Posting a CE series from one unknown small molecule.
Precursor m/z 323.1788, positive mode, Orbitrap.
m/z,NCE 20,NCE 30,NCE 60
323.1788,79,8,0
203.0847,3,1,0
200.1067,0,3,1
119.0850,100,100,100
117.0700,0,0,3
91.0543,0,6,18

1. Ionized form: [M+H]+
2. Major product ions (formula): 119.0850 C9H11+; 91.0543 C7H7+
3. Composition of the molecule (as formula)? C17H26N2O2S
4. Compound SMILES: Cc1ccc(C)c(CN2CCCC(NS(=O)(=O)C3CC3)C2)c1
